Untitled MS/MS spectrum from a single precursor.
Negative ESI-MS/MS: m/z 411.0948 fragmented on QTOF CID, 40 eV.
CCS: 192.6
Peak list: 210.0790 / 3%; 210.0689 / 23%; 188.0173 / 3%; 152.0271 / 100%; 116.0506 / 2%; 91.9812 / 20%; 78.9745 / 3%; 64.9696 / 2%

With [M-H]- as the ion type, we get M = 411.0948 + 1.0073 = 412.1021.
240 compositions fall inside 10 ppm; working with C19H22ClFN2O3S (-0.7 ppm; RDBE 9).
Annotated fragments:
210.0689 C11H13ClNO-, loss of C8H8FNO2S
152.0271 C8H7ClN-, loss of C11H14FNO3S
91.9812 CH2NO2S-, loss of C18H19ClFNO
Result: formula C19H22ClFN2O3S, SMILES O=S(=O)(Cc1ccc(F)cc1)NCC(c1ccccc1Cl)N1CCOCC1
